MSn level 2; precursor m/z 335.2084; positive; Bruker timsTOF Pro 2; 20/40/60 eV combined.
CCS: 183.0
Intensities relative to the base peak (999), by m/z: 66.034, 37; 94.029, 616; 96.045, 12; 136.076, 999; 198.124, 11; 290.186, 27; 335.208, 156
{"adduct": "[M+H]+", "precursor_ion": "C17H27N4O3+", "formula": "C17H26N4O3", "rdbe": "7", "smiles": "CC(C)n1cccc1C(=O)N1CCN(C2(C(N)=O)CCOC2)CC1"}
